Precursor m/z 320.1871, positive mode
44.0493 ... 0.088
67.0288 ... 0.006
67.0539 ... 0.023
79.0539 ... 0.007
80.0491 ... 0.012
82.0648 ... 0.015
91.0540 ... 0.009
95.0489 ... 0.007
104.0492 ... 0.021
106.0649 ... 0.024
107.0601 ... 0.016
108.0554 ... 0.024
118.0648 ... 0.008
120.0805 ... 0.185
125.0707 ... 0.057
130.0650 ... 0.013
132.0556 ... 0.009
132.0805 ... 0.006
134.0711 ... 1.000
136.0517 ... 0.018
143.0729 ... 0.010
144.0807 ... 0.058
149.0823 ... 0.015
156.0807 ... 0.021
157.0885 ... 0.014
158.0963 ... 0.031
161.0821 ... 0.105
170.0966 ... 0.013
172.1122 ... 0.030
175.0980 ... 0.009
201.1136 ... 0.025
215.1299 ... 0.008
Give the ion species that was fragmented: [M+H]+. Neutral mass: 319.1797. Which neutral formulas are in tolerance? C19H21N5 (+0.4 ppm), C11H22F5N5 (+0.9 ppm), C16H30FNS2 (-1.7 ppm), C16H22FN5O (-3.2 ppm); 8 CHNOPSFCl formulas within 5 ppm. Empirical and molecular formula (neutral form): C19H21N5. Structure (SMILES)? Cc1cc(N2CCN(c3nccc4ccccc34)CC2)nc(C)n1. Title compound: 1-[4-(2,6-Dimethylpyrimidin-4-yl)piperazin-1-yl]isoquinoline. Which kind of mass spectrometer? Orbitrap ID-X. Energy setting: NCE 60%.
